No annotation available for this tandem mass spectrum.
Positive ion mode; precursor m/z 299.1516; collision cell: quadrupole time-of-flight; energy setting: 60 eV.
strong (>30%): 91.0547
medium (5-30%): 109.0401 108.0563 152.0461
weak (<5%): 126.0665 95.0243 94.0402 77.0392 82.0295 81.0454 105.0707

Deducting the [M+H]+ adduct from the precursor gives 299.1516 - 1.0073 = 298.1443 Da.
formula_candidates=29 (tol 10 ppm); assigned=C16H18N4O2; error=+4.5 ppm; rdbe=10
Reading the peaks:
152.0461 C6H6N3O2+, loss of C10H13N
126.0665 C5H8N3O+, loss of C11H11NO
109.0401 C5H5N2O+, loss of C11H14N2O
108.0563 C5H6N3+, loss of C11H13NO2
95.0243 C4H3N2O+, loss of C12H16N2O
91.0547 C7H7+, loss of C9H12N4O2; benzyl/tropylium
In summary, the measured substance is COc1nccc(NC(=O)N2CC(C)C2c2ccccc2)n1, of composition C16H18N4O2.
Stereochemistry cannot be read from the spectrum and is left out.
